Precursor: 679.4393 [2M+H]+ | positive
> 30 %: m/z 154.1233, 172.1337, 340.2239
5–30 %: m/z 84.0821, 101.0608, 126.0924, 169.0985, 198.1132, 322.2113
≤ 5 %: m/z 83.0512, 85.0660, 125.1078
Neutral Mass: 339.2158
Formula: C17H29N3O4
Fragments: 340.2239 C17H30N3O4+, 172.1337 C9H18NO2+, 154.1233 C9H16NO+
Diagnostic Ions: 84.0821 = tetrahydropyridinium (piperidine type)
Name: N-(1-acetylpiperidin-4-yl)-7,7-dimethyl-2,6-dioxa-9-azaspiro[4.5]decane-9-carboxamide
Smiles: CC(=O)N1CCC(NC(=O)N2CC(C)(C)OC3(CCOC3)C2)CC1
Instrument: Bruker timsTOF Pro 2
Collision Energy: 60 eV
Ccs: 254.5
